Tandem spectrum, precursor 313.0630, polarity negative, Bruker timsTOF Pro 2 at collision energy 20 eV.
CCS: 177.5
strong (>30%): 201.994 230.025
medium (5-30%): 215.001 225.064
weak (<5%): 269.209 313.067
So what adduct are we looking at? [M-H]-. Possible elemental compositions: C14H13F3N2OS (+0.7 ppm), C11H12ClFN6O2 (+2.7 ppm), C15H16ClFO4 (-5.9 ppm), C19H13ClF2 (+9.2 ppm); 73 CHNOPSFCl formulas within 10 ppm. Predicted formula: C14H13F3N2OS. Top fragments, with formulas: 230.025 C10H7F3NS-; 215.001 C9H4F3NS-; 201.994 C8H3F3NS-. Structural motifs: amide; nitrile; thioether; benzene ring; trifluoromethyl. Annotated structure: N(C(=O)C(C)Sc1ccc(C#N)c(C(F)(F)F)c1)C1CC1.
